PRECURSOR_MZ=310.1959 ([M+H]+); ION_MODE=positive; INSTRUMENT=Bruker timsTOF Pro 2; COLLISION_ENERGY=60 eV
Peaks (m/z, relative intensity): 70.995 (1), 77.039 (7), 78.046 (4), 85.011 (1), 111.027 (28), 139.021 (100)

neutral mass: 309.1875
precursor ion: C16H28N3OS+
fragments: 139.021 C7H7OS+, 111.027 C6H7S+, 78.046 C6H6+
formula: C16H27N3OS
rdbe: 5
groups: amide, tertiary amine, piperazine, thiophene
smiles: Cc1cc(C(=O)NCC(C)CN2CCN(C)CC2)c(C)s1
name: 2,5-dimethyl-N-[2-methyl-3-(4-methylpiperazin-1-yl)propyl]thiophene-3-carboxamide
